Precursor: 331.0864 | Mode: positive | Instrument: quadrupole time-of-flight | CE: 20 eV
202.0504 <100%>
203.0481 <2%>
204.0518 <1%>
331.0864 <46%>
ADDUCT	[M+H]+
CANDIDATE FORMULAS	C11H17ClF2N2O5 (-0.9 ppm), C15H14N4O3S (+1.4 ppm), C10H18O12 (-2.1 ppm), C18H10F4N2 (+3.4 ppm), C8H17ClFN6O3P (+5.7 ppm); 84 CHNOPSFCl formulas within 10 ppm
FORMULA	C15H14N4O3S
GROUPS	amide, imide, benzene ring
SMILES	C(=O)(Nc1nnc(CC)s1)c1cccc(N2C(=O)CCC2=O)c1
NAME	3-(2,5-dioxopyrrolidin-1-yl)-N-(5-ethyl-1,3,4-thiadiazol-2-yl)benzamide
